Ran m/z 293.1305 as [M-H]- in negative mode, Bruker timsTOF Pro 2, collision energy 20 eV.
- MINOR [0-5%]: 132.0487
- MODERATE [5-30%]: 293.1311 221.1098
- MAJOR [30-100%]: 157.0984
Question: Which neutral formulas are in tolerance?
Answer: C15H19FN2O3 (-0.7 ppm), C8H19FN8OS (-3.0 ppm), C8H16F2N8O2 (+4.6 ppm), C10H22N4O4S (+5.4 ppm); 24 CHNOPSFCl formulas within 10 ppm
Question: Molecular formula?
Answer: C15H19FN2O3
Question: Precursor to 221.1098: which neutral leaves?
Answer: C3H4O2
Question: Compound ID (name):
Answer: 3-{4-[2-(2-fluorophenyl)acetyl]piperazin-1-yl}propanoic acid
Question: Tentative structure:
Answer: O=C(O)CCN1CCN(C(=O)Cc2ccccc2F)CC1
